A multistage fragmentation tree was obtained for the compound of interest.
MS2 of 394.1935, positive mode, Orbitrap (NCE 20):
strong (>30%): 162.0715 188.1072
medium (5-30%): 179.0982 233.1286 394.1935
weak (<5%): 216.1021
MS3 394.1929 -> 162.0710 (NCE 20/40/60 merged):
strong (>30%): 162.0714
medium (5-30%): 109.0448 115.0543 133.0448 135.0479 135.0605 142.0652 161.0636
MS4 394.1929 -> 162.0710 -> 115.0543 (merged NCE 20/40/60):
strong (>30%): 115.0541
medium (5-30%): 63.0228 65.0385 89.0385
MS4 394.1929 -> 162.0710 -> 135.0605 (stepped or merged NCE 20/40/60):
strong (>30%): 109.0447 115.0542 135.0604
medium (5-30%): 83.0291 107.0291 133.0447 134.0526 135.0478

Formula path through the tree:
C23H25FN3O2+ -(C13H16N2O2)-> C10H9FN+ -(CH2FN)-> C9H7+
C23H25FN3O2+ -(C13H16N2O2)-> C10H9FN+ -(CHN)-> C9H8F+
{"adduct": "[M+H]+", "formula": "C23H24FN3O2", "smiles": "COCCn1cc(CC(=O)NCCc2c[nH]c3ccc(F)cc23)c2ccccc21"}
